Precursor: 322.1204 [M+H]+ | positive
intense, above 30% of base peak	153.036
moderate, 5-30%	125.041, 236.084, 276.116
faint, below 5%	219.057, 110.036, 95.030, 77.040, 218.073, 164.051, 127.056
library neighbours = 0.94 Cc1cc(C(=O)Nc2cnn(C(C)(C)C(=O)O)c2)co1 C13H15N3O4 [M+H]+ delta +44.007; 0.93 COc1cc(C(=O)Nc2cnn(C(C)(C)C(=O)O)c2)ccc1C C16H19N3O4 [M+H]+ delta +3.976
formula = C15H16FN3O4
smiles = COc1cc(C(=O)Nc2cnn(C(C)(C)C(=O)O)c2)ccc1F
instrument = Bruker timsTOF Pro 2
collision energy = 40 eV
ccs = 180.6
